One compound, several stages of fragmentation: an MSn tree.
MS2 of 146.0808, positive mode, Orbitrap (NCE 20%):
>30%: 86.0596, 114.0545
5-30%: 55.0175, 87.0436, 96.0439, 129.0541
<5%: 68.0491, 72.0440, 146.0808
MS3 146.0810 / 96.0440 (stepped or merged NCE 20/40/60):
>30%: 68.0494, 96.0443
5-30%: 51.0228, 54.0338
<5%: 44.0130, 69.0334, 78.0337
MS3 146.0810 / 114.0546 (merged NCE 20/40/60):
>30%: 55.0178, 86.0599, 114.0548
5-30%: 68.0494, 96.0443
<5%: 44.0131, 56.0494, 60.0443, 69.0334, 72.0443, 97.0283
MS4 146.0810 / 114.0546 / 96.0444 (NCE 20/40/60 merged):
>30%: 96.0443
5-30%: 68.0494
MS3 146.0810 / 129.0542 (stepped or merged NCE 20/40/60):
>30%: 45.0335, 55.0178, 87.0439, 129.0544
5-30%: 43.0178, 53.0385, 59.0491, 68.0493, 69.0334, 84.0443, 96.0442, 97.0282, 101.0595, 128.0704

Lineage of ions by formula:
C6H12NO3+, minus CH6O2 gives C5H6NO+
C6H12NO3+, minus CH4O gives C5H8NO2+, minus H2O gives C5H6NO+
C6H12NO3+, minus H3N gives C6H9O3+
Adduct	[M+H]+
Formula	C6H11NO3
Class	Organic acids and derivatives > Carboxylic acids and derivatives > Amino acids, peptides, and analogues
Smiles	COC(=O)CCC(=O)CN
Name	Methyl aminolevulinate
